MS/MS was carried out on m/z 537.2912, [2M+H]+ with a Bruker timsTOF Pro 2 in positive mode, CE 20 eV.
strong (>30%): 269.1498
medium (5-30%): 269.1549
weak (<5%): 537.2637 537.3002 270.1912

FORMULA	C13H20N2O4
